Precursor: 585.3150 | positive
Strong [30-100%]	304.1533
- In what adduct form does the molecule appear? [2M+Na]+
- What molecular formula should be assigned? C15H23NO4
- Which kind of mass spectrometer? Bruker timsTOF Pro 2
- CE: 20/40/60 eV combined
- CCS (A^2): 245.0
